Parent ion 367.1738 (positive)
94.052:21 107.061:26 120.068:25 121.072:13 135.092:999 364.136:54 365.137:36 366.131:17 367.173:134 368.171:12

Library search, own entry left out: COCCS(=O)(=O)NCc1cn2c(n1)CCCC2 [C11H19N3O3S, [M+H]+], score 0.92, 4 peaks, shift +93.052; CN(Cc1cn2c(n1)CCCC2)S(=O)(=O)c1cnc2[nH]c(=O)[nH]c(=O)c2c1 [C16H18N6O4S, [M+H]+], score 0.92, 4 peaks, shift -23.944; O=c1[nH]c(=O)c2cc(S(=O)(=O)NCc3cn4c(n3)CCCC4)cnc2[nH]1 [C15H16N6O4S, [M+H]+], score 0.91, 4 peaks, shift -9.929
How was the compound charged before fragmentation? [M+Na]+
Possible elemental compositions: C18H24N4O3 (-0.8 ppm), C17H32Cl2F2 (-1.0 ppm), C13H30F2N4S2 (-9.9 ppm); 44 CHNOPSFCl formulas within 10 ppm
MolecularFormula: C18H24N4O3
Assign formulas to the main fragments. 135.092 C8H11N2+
Anyone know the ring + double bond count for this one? 9
Resolved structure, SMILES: Cc1nc(C(=O)NCC2CC3CCC(C2)N3C(=O)C2CC2)cc(=O)[nH]1
Instrument: Bruker timsTOF Pro 2
Energy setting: 20/40/60 eV combined
CCS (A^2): 191.3
